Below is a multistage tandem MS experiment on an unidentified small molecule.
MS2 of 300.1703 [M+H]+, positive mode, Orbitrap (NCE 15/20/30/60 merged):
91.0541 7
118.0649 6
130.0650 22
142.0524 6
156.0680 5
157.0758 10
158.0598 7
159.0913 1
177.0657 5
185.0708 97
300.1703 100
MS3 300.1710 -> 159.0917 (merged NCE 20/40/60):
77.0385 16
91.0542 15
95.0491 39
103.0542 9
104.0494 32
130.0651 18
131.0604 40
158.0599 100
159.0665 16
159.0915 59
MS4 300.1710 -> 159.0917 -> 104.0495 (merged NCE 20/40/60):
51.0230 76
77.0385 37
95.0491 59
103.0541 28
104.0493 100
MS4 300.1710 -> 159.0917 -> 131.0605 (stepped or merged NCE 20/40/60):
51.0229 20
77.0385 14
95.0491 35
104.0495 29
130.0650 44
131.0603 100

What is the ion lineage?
C17H22N3O2+ -(C7H11NO2)-> C10H11N2+ -(C3H5N)-> C7H6N+
C17H22N3O2+ -(C7H11NO2)-> C10H11N2+ -(C2H4)-> C8H7N2+
1. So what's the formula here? C17H21N3O2
2. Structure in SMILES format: Cc1ccccc1-n1cc(C(=O)NCC2CCCOC2)cn1
